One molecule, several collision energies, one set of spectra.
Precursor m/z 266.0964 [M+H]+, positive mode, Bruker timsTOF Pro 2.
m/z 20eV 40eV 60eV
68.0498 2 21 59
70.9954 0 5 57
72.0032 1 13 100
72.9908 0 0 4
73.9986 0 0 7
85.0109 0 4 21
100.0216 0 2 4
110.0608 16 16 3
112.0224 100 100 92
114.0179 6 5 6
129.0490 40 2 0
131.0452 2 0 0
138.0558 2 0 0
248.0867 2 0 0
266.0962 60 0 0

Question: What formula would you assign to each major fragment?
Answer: 129.0490 C5H9N2S+; 112.0224 C5H6NS+; 110.0608 C6H8NO+; 68.0498 C4H6N+
Question: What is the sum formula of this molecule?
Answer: C12H15N3O2S
Question: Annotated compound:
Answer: 2-(3,5-dimethyl-1,2-oxazol-4-yl)-N-[(4-methyl-1,3-thiazol-2-yl)methyl]acetamide
Question: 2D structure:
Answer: Cc1csc(CNC(=O)Cc2c(C)noc2C)n1
